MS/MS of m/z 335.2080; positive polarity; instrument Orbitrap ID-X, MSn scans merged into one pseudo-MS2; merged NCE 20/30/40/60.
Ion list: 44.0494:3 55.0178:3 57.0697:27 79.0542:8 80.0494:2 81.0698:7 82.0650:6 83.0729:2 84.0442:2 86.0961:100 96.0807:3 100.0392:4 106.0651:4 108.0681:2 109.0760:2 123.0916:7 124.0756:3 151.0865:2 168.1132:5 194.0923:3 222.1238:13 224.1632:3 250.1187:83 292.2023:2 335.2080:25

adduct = [M+H]+
formula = C17H26N4O3
groups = amide, lactam, piperidine
smiles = CC(C)CN1CC(C(=O)N2CCC(Cc3ncon3)CC2)CC1=O
